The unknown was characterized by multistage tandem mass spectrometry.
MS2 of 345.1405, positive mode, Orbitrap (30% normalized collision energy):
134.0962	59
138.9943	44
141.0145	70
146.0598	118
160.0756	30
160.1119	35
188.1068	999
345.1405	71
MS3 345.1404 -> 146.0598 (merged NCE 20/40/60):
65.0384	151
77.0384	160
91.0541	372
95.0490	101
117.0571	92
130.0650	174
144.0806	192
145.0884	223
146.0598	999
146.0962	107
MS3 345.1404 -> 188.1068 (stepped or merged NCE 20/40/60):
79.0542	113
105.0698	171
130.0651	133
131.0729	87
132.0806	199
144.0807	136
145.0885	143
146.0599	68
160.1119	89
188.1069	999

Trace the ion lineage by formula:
C19H19F2N2O2+ -(C10H11F2NO)-> C9H8NO+
C19H19F2N2O2+ -(C7H5F2NO)-> C12H14NO+
Question: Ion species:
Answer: [M+H]+
Question: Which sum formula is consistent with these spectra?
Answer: C19H18F2N2O2
Question: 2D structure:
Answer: Cc1ccc(N2CCC(NC(=O)c3cc(F)cc(F)c3)C2=O)cc1C
